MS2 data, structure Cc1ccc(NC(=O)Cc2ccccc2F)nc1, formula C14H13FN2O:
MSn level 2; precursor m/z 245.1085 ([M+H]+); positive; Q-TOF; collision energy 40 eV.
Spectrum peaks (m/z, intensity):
| m/z | rel. int. | ion |
|---|---|---|
| 65.039 | 62 |  |
| 83.029 | 66 |  |
| 92.050 | 658 | C6H6N+ |
| 109.046 | 999 | C7H6F+ |
| 109.077 | 941 |  |
| 200.088 | 26 |  |
| 227.098 | 48 | C14H12FN2+ |
Collision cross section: 152.8
